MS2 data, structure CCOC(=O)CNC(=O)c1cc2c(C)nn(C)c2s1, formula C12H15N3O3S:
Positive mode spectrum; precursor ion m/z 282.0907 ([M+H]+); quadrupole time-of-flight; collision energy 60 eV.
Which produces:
137.0175	1000
135.0144	940
151.0334	733
152.0409	659
119.0610	441
110.0067	440
111.0144	412
134.0067	311
CCS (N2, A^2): 171.6
